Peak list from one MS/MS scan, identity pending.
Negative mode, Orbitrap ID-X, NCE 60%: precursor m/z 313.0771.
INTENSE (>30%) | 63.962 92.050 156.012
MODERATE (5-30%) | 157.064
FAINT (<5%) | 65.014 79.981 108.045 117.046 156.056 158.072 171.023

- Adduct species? [M-H]-
- What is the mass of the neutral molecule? 314.0837
- Molecular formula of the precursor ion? C15H13N4O2S-
- Give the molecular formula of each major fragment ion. 157.064 C9H7N3-, 156.012 C6H6NO2S-, 92.050 C6H6N-, 63.962 O2S-
- Give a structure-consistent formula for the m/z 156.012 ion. C6H6NO2S-
- Neutral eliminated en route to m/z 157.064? C6H6NO2S
- Which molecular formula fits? C15H14N4O2S
- What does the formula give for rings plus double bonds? 11
- Chemical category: Pyrazoles
- Functional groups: aniline nitrogen; sulfonamide; benzene ring; pyrazole
- Structure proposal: Nc1ccc(S(=O)(=O)Nc2ccnn2-c2ccccc2)cc1
- Known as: sulfaphenazole
